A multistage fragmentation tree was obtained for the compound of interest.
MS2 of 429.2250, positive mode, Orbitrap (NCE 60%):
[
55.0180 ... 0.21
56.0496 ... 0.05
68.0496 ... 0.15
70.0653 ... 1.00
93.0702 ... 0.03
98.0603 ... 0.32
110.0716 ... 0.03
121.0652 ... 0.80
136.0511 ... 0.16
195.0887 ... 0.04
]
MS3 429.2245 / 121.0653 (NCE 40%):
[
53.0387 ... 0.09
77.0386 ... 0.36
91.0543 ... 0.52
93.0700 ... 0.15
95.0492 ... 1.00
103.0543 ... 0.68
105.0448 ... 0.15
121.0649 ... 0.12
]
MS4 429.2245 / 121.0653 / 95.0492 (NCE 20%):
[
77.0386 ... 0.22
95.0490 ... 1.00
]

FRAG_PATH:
C21H29N6O4+, minus C13H20N6O3 gives C8H9O+, minus C2H2 gives C6H7O+
Adduct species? [M+H]+
Formula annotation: C21H28N6O4
SMILES: CNC(=O)Cn1nc(NC(=O)NC(C)c2ccc(OCC(=O)NC3CC3)cc2)cc1C
